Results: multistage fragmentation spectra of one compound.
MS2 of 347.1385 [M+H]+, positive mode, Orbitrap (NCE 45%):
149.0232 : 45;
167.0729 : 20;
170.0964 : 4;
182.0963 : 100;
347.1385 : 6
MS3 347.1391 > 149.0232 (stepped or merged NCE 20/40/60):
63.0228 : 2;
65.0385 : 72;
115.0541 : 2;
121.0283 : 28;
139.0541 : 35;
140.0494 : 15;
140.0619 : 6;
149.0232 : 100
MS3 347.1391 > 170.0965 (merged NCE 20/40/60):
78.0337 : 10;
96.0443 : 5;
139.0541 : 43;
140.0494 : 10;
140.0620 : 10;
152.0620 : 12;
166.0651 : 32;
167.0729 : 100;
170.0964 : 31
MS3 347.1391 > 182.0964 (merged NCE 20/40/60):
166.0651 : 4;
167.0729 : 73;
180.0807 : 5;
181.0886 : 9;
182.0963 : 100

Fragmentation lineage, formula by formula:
C21H19N2O3+ -(C13H14N2)-> C8H5O3+
C21H19N2O3+ -(C9H7NO3)-> C12H12N+
C21H19N2O3+ -(C8H7NO3)-> C13H12N+
Composition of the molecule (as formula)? C21H18N2O3. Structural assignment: O=C(NCc1cccnc1-c1cccc(C)c1)c1ccc2c(c1)OCO2. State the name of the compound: N-{[2-(3-METHYLPHENYL)PYRIDIN-3-YL]METHYL}-2H-1,3-BENZODIOXOLE-5-CARBOXAMIDE.
